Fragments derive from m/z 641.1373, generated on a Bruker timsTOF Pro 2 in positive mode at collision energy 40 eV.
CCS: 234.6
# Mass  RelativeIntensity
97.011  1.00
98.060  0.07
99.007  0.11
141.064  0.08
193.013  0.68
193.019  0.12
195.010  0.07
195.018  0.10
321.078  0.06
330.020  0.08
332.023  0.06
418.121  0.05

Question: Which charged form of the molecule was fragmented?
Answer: [2M+H]+
Question: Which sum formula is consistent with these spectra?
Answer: C15H16N2O2S2
Question: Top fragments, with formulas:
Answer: 141.064 C6H9N2O2+, 98.060 C5H8NO+, 97.011 C5H5S+
Question: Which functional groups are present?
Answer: amide; thiophene
Question: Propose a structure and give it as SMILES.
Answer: O=C(NCc1ccsc1)C1CC1C(=O)NCc1ccsc1
